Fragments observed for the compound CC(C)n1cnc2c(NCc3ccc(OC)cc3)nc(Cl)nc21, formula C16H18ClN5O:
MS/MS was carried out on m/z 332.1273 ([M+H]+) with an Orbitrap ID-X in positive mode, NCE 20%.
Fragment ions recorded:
strong (>30%): 121.064 224.070
medium (5-30%): 182.023 332.128
weak (<5%): 290.081
